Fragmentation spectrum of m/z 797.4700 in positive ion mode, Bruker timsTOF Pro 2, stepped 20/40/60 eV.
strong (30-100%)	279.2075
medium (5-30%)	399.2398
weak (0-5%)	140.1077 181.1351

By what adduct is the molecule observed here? [2M+H]+
Give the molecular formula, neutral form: C22H30N4O3
Which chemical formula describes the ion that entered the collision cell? C44H61N8O6+
Assigned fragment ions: 399.2398 C22H31N4O3+; 279.2075 C16H27N2O2+; 181.1351 C10H17N2O+
2D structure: CC(=O)N1CCC(CCC(=O)NC2CCC(Oc3ccc(C#N)cn3)CC2)CC1
